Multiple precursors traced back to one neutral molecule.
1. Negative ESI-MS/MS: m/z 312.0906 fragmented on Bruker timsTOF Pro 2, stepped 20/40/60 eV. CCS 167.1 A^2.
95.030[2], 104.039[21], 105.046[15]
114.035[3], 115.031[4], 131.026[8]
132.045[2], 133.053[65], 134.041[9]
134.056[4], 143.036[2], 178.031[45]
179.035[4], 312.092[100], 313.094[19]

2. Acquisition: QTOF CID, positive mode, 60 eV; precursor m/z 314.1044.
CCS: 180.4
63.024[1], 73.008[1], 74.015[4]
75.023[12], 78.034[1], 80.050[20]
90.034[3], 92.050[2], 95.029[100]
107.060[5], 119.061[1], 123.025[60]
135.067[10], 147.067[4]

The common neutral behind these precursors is 313.0979 from 312.0906 as [M-H]-; 313.0971 from 314.1044 as [M+H]+.
1. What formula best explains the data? C15H12FN5O2
2. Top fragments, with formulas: from the [M+H]+ precursor, 147.067 C7H7N4+; 123.025 C7H4FO+; 95.029 C6H4F+; 75.023 C6H3+
3. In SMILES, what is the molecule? O=C(CNC(=O)c1cccc(F)c1)Nc1ccc2[nH]nnc2c1
4. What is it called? N-(1H-1,2,3-benzotriazol-5-yl)-2-[(3-fluorophenyl)formamido]acetamide
